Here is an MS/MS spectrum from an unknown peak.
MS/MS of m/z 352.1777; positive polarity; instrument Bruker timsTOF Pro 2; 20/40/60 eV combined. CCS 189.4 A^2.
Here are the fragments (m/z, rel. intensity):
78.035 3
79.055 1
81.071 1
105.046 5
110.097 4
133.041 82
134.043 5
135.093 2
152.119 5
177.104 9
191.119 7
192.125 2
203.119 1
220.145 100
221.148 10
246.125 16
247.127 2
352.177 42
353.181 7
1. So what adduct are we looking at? [M+H]+
2. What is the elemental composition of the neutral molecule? C19H21N5O2
3. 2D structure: Cc1[nH]c(C#N)cc1C(=O)N1CC2CCCC2(c2nnc(C3CC3)o2)C1
